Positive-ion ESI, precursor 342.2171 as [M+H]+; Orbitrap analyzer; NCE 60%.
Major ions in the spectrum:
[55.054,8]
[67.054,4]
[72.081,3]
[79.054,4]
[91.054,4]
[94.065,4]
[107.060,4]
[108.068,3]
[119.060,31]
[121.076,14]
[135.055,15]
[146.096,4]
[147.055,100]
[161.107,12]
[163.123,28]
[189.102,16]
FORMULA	C20H27N3O2
SMILES	O=C(Nc1ccccc1N1CCCC1)NC1C2CCOC2C12CCC2
